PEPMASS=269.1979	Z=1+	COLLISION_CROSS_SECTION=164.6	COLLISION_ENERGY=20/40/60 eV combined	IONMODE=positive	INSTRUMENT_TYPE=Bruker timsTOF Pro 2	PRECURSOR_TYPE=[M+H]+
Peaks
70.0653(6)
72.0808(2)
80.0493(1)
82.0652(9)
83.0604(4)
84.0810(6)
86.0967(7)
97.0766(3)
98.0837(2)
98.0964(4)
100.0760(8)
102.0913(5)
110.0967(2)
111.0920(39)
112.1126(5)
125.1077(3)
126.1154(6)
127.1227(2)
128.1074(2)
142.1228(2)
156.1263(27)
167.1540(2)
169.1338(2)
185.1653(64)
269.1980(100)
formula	C13H24N4O2
smiles	C1C(CC)N(CC(C)O)CCN1Cc1noc(C)n1
